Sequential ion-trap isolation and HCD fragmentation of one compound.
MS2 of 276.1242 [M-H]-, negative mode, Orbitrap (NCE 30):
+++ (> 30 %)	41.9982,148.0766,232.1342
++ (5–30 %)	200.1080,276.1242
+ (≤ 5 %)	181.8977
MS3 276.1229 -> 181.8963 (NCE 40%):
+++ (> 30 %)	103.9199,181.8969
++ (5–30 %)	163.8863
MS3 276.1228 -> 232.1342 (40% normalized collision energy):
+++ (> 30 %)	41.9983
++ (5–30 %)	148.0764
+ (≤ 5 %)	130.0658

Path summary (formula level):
C15H18NO4- -(CO2)-> C14H18NO2-
1. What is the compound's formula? C15H19NO4
2. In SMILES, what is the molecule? CCc1ccccc1C(=O)N1CCC(OC)(C(=O)O)C1
3. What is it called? 1-(2-ethylbenzoyl)-3-methoxypyrrolidine-3-carboxylic acid
